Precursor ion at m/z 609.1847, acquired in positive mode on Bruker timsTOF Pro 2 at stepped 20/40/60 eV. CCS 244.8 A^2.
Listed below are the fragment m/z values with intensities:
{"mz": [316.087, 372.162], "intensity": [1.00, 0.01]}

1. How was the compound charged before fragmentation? [2M+Na]+
2. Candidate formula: C14H13F2N3O2
